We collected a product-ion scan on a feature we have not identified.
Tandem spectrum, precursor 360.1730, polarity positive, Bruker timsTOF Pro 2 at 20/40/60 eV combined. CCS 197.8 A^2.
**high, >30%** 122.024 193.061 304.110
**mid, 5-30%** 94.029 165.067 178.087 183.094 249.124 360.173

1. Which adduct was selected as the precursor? [M+H]+
2. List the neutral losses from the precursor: C4H8 (butene) to 304.110
3. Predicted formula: C19H22FN3O3
4. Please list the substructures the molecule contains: amide, benzene ring, pyridine, aryl fluoride
5. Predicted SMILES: CC(C)COc1ccc(C(=O)N(C)CC(=O)Nc2ccc(F)cc2)cn1
6. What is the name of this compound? N-(4-fluorophenyl)-2-{N-methyl-1-[6-(2-methylpropoxy)pyridin-3-yl]formamido}acetamide
